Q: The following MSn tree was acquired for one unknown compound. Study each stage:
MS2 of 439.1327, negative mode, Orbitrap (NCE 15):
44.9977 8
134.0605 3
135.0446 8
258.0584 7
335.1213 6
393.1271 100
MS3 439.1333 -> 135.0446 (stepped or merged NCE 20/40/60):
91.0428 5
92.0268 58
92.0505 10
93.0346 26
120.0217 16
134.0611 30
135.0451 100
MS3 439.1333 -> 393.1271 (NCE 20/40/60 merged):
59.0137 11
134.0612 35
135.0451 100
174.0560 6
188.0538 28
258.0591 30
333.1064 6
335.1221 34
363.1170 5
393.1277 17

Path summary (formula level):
C23H23N2O5S- -(C15H16N2O3S)-> C8H7O2-
C23H23N2O5S- -(CH2O2)-> C22H21N2O3S-
Question: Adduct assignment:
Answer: [M+HCOO]-
Question: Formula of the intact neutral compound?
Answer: C22H22N2O3S
Question: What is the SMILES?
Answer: C(=O)(COc1ccc(C(C)=O)cc1)NCc1sc(-c2ccccc2C)nc1C
